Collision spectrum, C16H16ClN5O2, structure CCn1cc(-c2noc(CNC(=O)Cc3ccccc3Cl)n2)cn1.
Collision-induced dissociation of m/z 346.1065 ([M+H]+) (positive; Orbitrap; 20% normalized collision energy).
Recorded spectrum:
tall (above 30% of base peak): 137.0821 [C6H9N4+]; 346.1064 [C16H17ClN5O2+]; 182.0367 [C9H9ClNO+]. medium (5-30%): 210.0318; 194.1037 [C8H12N5O+]; 125.0153 [C7H6Cl+].
